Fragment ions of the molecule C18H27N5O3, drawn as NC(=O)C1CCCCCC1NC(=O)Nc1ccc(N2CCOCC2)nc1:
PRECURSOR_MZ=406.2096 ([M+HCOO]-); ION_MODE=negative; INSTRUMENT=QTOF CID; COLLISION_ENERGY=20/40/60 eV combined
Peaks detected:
peak_mz INTENSITY Annotation
155.1189 21 C8H15N2O-
178.0987 102 C9H12N3O-
181.0982 1000 C9H13N2O2-
360.2051 398 C18H26N5O3-
CCS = 208.2
